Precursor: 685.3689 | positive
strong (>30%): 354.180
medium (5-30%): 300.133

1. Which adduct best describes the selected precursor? [2M+Na]+
2. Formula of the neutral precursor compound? C18H25N3O3
3. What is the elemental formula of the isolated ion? C36H50N6NaO6+
4. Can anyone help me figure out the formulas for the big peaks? 354.180 C18H25N3NaO3+, 300.133 C14H19N3NaO3+
5. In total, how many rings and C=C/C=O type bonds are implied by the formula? 8
6. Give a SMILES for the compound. O=C(NCCN1CCCCCC1=O)c1ccc(OCC2CC2)nc1
7. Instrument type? Bruker timsTOF Pro 2
8. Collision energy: 60 eV
9. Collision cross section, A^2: 275.5
